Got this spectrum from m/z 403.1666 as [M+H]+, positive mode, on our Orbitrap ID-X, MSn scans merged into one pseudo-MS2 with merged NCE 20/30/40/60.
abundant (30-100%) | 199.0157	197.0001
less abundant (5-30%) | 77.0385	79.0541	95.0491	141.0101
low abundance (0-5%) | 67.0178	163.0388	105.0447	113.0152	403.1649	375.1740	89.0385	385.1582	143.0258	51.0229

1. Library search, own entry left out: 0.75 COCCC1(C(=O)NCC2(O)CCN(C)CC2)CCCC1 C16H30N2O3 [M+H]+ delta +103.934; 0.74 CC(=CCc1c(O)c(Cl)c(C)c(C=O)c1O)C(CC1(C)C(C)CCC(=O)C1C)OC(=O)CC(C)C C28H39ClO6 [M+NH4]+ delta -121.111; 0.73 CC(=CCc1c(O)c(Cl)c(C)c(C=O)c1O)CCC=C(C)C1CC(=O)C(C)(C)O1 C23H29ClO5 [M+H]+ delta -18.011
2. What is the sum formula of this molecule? C23H27ClO4
3. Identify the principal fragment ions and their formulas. 199.0157 C9H8ClO3+; 197.0001 C9H6ClO3+; 77.0385 C6H5+
4. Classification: Carbonyl compounds
5. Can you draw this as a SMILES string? CC(C=CC1(C)C(C)C=CC(=O)C1C)=CCc1c(O)c(Cl)c(C)c(C=O)c1O
6. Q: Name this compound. Ilicicolin E
7. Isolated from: Neonectria ditissima
